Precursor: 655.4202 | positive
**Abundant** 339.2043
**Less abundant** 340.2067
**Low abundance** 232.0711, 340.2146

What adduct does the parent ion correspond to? [2M+Na]+. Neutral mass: 316.2151. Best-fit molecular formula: C19H28N2O2. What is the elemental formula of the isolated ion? C38H56N4NaO4+. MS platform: Bruker timsTOF Pro 2. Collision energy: 60 eV. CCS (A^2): 258.4.
